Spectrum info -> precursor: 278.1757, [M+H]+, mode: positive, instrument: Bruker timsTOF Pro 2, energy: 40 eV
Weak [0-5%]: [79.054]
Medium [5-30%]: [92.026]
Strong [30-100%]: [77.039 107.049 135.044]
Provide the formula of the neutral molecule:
C16H23NO3
Annotated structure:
COc1cccc(C(=O)N2CCCOC(C(C)C)C2)c1
